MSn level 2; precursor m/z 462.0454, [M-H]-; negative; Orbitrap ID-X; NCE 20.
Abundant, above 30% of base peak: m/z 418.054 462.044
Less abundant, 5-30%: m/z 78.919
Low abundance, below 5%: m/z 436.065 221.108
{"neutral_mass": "463.0532", "formula": "C23H18BrN3O3", "precursor_ion": "C23H17BrN3O3-", "fragments": "418.054 C22H17BrN3O-; 78.919 Br-", "diagnostic_ions": "78.919 = bromide", "smiles": "Cc1cc(C=C(C#N)C(=O)Nc2cccc(Br)c2)c(C)n1-c1ccc(C(=O)O)cc1"}
